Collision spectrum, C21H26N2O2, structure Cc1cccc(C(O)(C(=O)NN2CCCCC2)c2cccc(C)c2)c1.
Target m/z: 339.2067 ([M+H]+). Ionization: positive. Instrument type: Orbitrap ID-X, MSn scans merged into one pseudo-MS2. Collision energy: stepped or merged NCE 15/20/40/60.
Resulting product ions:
> 30 %: 321.196 [C21H25N2O+] 84.081 [C5H10N+] 99.091 [C5H11N2+]
5–30 %: 195.117 [C15H15+] 180.093 [C14H12+] 165.070 [C13H9+] 55.054 [C4H7+] 194.096 [C14H12N+] 236.107 [C16H14NO+] 237.115 [C16H15NO+] 82.065 [C5H8N+] 208.112 [C15H14N+] 222.091 [C15H12NO+] 56.049 [C3H6N+] 221.084 [C15H11NO+]
≤ 5 %: 120.081 [C8H10N+] 146.060 [C9H8NO+] 83.073 [C5H9N+] 125.071 [C6H9N2O+] 179.086 [C14H11+]
